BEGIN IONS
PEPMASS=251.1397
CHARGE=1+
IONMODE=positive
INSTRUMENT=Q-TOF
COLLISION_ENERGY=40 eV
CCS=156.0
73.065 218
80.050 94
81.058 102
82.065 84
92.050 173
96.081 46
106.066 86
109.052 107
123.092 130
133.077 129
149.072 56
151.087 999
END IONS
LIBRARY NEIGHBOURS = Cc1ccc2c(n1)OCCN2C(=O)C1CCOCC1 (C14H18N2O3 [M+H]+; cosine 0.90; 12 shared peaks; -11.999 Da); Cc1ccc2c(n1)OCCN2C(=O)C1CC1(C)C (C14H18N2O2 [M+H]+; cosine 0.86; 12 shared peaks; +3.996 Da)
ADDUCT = [M+H]+
NEUTRAL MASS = 250.1317
FORMULA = C13H18N2O3
PRECURSOR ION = C13H19N2O3+
GROUPS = amide, methoxy, pyridine
SMILES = CCC(OC)C(=O)N1CCOc2ncc(C)cc21
